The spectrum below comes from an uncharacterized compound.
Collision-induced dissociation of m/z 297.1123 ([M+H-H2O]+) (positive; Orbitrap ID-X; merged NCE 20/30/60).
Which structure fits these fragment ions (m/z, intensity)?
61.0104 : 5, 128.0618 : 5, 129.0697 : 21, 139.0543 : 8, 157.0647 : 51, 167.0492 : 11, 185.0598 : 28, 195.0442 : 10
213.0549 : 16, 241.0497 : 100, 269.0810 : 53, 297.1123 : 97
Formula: C18H18O5
Smiles: O(CC)c1cc(C(=O)c2ccccc2C(=O)O)ccc1OCC
